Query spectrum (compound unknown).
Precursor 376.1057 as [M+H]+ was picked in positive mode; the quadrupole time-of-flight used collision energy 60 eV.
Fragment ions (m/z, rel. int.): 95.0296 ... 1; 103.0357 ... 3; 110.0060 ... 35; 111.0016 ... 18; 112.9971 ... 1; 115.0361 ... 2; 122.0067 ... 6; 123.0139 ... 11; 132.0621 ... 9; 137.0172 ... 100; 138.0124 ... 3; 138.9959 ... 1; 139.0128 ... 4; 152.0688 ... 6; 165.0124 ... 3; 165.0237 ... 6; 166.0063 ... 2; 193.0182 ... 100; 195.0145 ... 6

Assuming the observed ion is [M+H]+, M is 376.1057 - 1.0073 = 375.0984 Da.
Note: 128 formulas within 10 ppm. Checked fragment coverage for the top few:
C10H18N9O3PS -1.8 ppm, 100%
C14H16F3N5O2S +2.0 ppm, 100%
C11H18ClN9O2S -2.3 ppm, 100%
On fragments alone C14H16F3N5O2S and C10H18N9O3PS are a draw. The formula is C14H16F3N5O2S (+2.0 ppm, RDBE 8).
Candidate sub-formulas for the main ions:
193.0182 C7H5N4OS+, loss of C7H12F3NO
152.0688 C6H9F3N+, loss of C8H8N4O2S
132.0621 C6H8F2N+, loss of C8H9FN4O2S
For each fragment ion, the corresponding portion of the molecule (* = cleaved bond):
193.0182 *C(=O)Nc1c[nH]nc1-c1nccs1
152.0688 *N1CCC(*)(C(F)(F)F)CC1
Result: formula C14H16F3N5O2S, SMILES COC1(C(F)(F)F)CCN(C(=O)Nc2c[nH]nc2-c2nccs2)CC1
